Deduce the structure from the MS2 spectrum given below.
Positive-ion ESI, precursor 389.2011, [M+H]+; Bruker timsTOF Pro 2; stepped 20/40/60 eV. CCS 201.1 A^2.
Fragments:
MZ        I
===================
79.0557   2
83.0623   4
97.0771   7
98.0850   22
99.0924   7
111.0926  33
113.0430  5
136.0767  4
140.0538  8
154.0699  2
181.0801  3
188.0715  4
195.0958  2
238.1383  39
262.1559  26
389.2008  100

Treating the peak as [M+H]+ leaves a neutral of 389.2011 - 1.0073 = 388.1938 Da.
Elemental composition C20H28N4O2S (+1.4 ppm, RDBE 9), picked from 84 formulas within 10 ppm.
What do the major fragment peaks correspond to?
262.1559 C14H20N3O2+, loss of C6H9NS
238.1383 C12H20N3S+, loss of C8H9NO2
140.0538 C7H10NS+, loss of C13H19N3O2
136.0767 C8H10NO+, loss of C12H19N3OS
111.0926 C6H11N2+, loss of C14H18N2O2S
99.0924 C5H11N2+, loss of C15H18N2O2S
98.0850 C5H10N2+, loss of C15H19N2O2S
97.0771 C5H9N2+, loss of C15H20N2O2S
83.0623 C4H7N2+, loss of C16H22N2O2S
Fragmentation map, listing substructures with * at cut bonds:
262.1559 *CN1CCN(CC(=O)Nc2ccccc2OC)CC1
238.1383 *CN1CCN(Cc2ncc(C(C)C)s2)CC1
140.0538 *Cc1ncc(C(C)C)s1
136.0767 *CC(=O)Nc1ccccc1*
Record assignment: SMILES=C1CN(CC(=O)Nc2ccccc2OC)CCN1Cc1ncc(C(C)C)s1; formula=C20H28N4O2S
